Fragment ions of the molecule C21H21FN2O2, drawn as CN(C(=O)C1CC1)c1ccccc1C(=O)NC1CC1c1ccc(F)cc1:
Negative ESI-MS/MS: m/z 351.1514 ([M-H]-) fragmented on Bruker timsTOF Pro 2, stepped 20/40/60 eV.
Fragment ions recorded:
351.152(100.0)
106.067(72.2)
176.052(71.1)
283.126(47.8)
229.098(46.2)
85.030(43.8)
265.115(42.0)
218.099(27.4)
214.075(21.3)
213.067(18.6)
241.098(14.2)
228.090(12.6)
174.092(12.5)
148.057(12.2)
109.046(8.0)
145.040(7.6)
157.053(7.3)
95.031(7.0)
172.076(6.9)
